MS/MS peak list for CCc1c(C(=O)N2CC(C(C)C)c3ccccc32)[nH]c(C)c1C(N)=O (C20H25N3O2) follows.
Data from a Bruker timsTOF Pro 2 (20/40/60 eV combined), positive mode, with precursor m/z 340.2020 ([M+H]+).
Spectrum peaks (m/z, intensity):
mid [5–30 %]: [120.081 [C8H10N+], 134.061 [C8H8NO+], 162.055 [C9H8NO2+], 188.108 [C12H14NO+]]
high [> 30 %]: [106.065 [C7H8N+], 162.128 [C11H16N+], 179.082 [C9H11N2O2+], 340.203 [C20H26N3O2+]]
Collision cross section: 184.4
